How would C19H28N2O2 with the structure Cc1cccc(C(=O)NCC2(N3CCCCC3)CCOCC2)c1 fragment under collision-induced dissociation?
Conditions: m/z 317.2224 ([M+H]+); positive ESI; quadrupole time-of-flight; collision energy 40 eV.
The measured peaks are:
intense (> 30 %): 119.0497 [C8H7O+]. moderate (5–30 %): 86.0973 [C5H12N+] 91.0549 [C7H7+] 97.0659 [C6H9O+]. faint (≤ 5 %): 96.0815 [C6H10N+] 136.0762 [C8H10NO+] 202.1230 [C13H16NO+] 232.1340 [C14H18NO2+].
CCS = 178.4
